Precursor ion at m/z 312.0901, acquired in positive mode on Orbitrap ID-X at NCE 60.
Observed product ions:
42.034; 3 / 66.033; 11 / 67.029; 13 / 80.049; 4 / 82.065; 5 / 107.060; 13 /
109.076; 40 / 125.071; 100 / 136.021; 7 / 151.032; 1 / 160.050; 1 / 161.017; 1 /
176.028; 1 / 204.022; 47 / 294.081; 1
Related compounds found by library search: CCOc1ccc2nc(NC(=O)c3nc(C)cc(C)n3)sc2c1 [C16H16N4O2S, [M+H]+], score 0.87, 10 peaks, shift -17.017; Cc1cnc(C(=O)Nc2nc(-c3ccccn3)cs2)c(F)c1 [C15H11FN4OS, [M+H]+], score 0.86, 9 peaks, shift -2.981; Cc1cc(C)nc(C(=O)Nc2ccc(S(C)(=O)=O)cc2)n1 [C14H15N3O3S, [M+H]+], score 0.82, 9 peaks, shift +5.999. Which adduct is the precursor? [M+H]+. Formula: C15H13N5OS. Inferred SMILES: Cc1cc(C)nc(C(=O)Nc2nc(-c3ccccn3)cs2)n1.
